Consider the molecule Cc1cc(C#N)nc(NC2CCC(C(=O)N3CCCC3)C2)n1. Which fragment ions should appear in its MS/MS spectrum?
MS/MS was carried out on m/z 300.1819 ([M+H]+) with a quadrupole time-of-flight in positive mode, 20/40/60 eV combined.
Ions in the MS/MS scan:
* 67.0544 -> 49
* 72.0808 -> 227
* 93.0451 -> 44
* 98.0604 -> 407
* 108.0561 -> 57
* 118.0405 -> 42
* 135.0670 -> 869
* 147.0669 -> 91
* 166.1232 -> 295
* 201.1140 -> 239
* 229.1088 -> 774
* 300.1824 -> 999
Collision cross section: 171.2
